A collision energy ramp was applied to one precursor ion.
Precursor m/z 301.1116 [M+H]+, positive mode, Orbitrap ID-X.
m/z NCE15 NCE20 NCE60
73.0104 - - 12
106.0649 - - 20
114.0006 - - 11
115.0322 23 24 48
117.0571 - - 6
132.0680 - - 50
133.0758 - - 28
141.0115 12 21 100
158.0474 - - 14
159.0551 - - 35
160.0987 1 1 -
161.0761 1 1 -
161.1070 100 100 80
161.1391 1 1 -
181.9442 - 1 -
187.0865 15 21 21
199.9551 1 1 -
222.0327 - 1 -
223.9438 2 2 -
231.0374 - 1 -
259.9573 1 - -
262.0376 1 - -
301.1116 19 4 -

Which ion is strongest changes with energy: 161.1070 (C10H13N2+) at the low end, 141.0115 (C5H5N2OS+) at the high end.
{"fragments": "187.0865 C11H11N2O+; 161.1070 C10H13N2+; 159.0551 C9H7N2O+; 158.0474 C9H6N2O+; 141.0115 C5H5N2OS+; 133.0758 C8H9N2+; 132.0680 C8H8N2+; 115.0322 C4H7N2S+", "formula": "C15H16N4OS", "smiles": "CCn1cc(NC(=O)Nc2nc(C)cs2)c2ccccc21"}
